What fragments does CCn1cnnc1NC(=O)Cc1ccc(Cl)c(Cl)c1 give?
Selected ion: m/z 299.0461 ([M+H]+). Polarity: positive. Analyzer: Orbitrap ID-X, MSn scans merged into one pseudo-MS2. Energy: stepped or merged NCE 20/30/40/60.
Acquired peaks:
big peaks [over 30%]: 113.0819	85.0506
mid-size peaks [5 to 30%]: 299.0459	158.9761	43.0291	57.0446
small peaks [up to 5%]: 58.0399	89.0384	122.9994
